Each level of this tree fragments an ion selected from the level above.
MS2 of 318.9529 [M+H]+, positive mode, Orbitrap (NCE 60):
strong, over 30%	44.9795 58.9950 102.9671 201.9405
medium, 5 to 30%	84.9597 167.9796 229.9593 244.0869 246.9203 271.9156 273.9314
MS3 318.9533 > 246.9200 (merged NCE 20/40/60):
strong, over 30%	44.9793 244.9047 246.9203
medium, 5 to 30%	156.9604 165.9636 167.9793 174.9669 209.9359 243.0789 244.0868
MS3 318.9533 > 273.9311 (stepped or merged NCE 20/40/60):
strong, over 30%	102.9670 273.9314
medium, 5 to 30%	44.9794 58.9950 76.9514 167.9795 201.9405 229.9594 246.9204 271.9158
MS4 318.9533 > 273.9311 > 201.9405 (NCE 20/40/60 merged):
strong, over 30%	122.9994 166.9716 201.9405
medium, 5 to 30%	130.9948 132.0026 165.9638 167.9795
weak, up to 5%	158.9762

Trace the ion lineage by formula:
C11H9Cl2N2OS2+ -(CH3NO)-> C10H6Cl2NS2+
Elemental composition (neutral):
C11H8Cl2N2OS2
SMILES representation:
C(Sc1nc(-c2ccc(Cl)cc2Cl)cs1)C(N)=O
Common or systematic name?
2-{[4-(2,4-dichlorophenyl)-1,3-thiazol-2-yl]sulfanyl}acetamide
